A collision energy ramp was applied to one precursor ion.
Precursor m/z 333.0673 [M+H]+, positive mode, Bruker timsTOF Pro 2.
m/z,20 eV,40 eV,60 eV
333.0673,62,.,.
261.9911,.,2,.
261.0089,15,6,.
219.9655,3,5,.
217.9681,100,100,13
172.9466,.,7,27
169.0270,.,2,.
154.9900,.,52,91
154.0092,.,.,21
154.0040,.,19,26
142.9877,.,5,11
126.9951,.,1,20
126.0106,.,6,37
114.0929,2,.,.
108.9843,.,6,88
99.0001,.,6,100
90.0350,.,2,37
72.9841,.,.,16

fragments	261.0089 C9H10ClN2O3S+, 217.9681 C7H5ClNO3S+, 172.9466 C6H2ClO2S+, 154.0040 C7H5ClNO+, 126.0106 C6H5ClN+, 108.9843 C6H2Cl+
formula	C13H17ClN2O4S
smiles	CCC1COCCN1C(=O)c1ccc(S(N)(=O)=O)c(Cl)c1
